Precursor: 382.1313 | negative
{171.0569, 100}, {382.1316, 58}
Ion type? [M-H]-
Possible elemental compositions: C22H17N5O2 (+0.9 ppm), C14H22ClN9S (-5.6 ppm), C20H27Cl2NO2 (-8.6 ppm); 100 CHNOPSFCl formulas within 10 ppm
Molecular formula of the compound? C22H17N5O2
What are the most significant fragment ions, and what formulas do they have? 171.0569 C10H7N2O-
Which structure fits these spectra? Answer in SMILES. Cc1nccc(-c2cccc(NC(=O)c3ccc(=O)n(-c4ccccc4)n3)c2)n1
Instrument: Bruker timsTOF Pro 2
Collision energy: 20/40/60 eV combined
CCS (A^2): 203.3
